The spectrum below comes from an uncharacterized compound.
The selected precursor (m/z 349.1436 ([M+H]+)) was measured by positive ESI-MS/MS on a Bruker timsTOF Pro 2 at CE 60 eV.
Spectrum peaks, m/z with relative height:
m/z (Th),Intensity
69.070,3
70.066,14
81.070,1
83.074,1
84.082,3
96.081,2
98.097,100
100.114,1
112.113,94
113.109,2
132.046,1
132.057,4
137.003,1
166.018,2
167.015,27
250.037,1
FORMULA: C17H21ClN4O2
GROUPS: amide, methoxy, benzene ring, piperidine, aryl chloride
SMILES: c1(Cl)cc(OC)ccc1-c1cn(CC(=O)N2CCC(C)CC2)nn1
